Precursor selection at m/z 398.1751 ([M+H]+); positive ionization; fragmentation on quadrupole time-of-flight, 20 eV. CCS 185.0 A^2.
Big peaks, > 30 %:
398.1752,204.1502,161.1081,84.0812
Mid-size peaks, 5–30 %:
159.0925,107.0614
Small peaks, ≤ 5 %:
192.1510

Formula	C21H24ClN5O
Smiles	CN(CCc1nc(-c2ccc(Cl)cc2)no1)C1CCN(c2ccccn2)CC1
Name	N-{2-[3-(4-chlorophenyl)-1,2,4-oxadiazol-5-yl]ethyl}-N-methyl-1-(pyridin-2-yl)piperidin-4-amine
